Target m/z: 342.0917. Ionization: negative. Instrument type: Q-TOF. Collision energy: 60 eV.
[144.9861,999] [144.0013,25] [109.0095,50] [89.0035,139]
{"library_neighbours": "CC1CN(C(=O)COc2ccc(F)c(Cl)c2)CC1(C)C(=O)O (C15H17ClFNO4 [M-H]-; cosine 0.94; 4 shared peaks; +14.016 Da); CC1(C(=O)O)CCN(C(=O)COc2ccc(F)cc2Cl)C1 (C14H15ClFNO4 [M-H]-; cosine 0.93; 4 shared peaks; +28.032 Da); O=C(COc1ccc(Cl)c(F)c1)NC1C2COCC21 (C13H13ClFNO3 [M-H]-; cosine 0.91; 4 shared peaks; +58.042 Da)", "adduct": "[M-H]-", "formula": "C16H19ClFNO4", "smiles": "O=C(COc1ccc(Cl)c(F)c1)NC1CC(O)C12CCOCC2"}
